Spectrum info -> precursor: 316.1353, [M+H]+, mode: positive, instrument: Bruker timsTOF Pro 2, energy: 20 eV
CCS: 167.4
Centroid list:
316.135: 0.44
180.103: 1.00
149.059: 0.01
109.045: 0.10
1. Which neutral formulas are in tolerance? C15H19F2NO4 (-0.6 ppm), C10H20ClF2N5O2 (+2.1 ppm), C12H26ClNO4S (+2.9 ppm), C18H18FNO3 (+3.0 ppm); 42 CHNOPSFCl formulas within 10 ppm
2. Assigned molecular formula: C18H18FNO3
3. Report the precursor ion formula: C18H19FNO3+
4. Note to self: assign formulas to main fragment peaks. 109.045 C7H6F+
5. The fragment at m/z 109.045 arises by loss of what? C11H13NO3
6. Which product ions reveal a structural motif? 109.045 = fluorobenzyl
7. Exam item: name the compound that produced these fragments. N-[(2,3-dihydro-1,4-benzodioxin-2-yl)methyl]-2-(3-fluorophenyl)-N-methylacetamide
8. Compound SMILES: CN(CC1COc2ccccc2O1)C(=O)Cc1cccc(F)c1
